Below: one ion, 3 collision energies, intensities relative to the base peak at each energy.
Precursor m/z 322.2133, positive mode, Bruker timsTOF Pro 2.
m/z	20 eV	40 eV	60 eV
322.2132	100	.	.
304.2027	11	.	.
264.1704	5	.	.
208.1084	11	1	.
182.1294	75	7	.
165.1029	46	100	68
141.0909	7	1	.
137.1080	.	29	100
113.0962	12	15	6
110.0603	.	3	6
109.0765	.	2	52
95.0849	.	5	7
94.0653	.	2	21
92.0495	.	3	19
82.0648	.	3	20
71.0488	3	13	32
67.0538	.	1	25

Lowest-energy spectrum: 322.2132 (C17H28N3O3+) on top. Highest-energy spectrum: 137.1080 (C8H13N2+) on top.
Question: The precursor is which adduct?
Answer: [M+H]+
Question: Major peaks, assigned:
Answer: 304.2027 C17H26N3O2+, 208.1084 C10H14N3O2+, 182.1294 C9H16N3O+, 165.1029 C9H13N2O+, 137.1080 C8H13N2+, 113.0962 C7H13O+, 109.0765 C6H9N2+, 94.0653 C6H8N+
Question: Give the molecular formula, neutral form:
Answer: C17H27N3O3
Question: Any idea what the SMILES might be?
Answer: O=c1[nH]nc(CC)c(CC)c1CNC(=O)C1CCCOC1CC
